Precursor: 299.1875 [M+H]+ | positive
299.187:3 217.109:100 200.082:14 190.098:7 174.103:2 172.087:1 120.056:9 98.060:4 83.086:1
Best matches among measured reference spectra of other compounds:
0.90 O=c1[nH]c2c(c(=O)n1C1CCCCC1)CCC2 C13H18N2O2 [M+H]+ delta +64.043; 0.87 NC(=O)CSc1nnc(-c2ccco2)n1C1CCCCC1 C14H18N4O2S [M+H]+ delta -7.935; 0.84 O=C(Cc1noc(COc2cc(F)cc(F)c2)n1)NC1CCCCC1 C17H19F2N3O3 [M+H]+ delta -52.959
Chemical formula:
C17H22N4O
Fragmentation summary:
217.109 C11H13N4O+, 200.082 C11H10N3O+
Compound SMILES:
Cc1nc(-c2ccc(NC3CCCCC3)nc2)[nH]c(=O)c1C
Which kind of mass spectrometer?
Bruker timsTOF Pro 2
CE:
40 eV
Collision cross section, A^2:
179.0
